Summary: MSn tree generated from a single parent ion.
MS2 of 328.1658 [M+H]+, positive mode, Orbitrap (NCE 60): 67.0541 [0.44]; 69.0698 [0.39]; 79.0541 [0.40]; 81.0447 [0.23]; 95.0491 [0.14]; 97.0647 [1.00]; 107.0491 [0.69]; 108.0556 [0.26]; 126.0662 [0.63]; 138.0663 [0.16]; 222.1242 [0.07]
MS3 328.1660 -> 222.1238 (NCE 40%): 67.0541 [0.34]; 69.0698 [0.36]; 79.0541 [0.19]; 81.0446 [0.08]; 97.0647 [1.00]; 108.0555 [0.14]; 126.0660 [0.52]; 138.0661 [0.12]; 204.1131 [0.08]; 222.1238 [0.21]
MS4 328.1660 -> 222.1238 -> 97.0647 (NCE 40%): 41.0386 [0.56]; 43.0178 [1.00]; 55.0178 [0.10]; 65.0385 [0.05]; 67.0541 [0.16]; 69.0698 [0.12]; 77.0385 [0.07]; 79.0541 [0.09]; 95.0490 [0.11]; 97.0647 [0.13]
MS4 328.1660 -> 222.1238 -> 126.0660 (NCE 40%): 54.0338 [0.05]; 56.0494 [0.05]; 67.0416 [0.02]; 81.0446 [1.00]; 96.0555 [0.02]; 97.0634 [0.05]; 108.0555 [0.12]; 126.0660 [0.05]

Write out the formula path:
C18H22N3O3+ -(C7H6O)-> C11H16N3O2+ -(C5H7N3O)-> C6H9O+
C18H22N3O3+ -(C7H6O)-> C11H16N3O2+ -(C6H8O)-> C5H8N3O+
Anyone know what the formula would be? C18H21N3O3
Top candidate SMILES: OCc1ccnc(N2Cc3ccccc3OC3(CCOCC3)C2)n1
